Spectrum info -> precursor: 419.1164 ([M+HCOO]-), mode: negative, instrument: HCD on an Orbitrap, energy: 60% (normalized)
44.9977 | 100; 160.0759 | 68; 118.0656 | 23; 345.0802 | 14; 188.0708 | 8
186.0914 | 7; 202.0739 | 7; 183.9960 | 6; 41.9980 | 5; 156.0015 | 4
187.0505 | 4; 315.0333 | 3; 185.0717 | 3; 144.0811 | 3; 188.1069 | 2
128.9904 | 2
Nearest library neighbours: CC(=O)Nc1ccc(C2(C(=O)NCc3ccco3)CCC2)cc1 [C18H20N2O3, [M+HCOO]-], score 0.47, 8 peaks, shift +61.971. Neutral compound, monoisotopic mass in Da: 374.1197. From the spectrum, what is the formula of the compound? C20H20ClFN2O2. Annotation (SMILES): CC(=O)Nc1ccc(C2(C(=O)NCc3ccc(F)c(Cl)c3)CCC2)cc1. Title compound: N-[(3-CHLORO-4-FLUOROPHENYL)METHYL]-1-(4-ACETAMIDOPHENYL)CYCLOBUTANE-1-CARBOXAMIDE.
